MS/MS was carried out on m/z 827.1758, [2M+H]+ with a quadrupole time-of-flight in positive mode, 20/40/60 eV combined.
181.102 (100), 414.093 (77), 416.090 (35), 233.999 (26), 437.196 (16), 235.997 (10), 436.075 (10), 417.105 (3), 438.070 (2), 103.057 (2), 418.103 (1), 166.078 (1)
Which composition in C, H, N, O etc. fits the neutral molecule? C22H20ClNO3S. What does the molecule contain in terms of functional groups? amide, sulfone, benzene ring, aryl chloride. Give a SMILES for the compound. CS(=O)(=O)c1ccc(Cl)c(C(=O)NC(Cc2ccccc2)c2ccccc2)c1.
